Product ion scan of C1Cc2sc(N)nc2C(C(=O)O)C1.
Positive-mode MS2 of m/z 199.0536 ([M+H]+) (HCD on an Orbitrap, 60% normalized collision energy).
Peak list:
strong (>30%): 153.0482 111.0262 126.0371 67.0540 94.0650
medium (5-30%): 99.0261 95.0490 151.0325 82.0649 44.9792 77.0384 65.0383
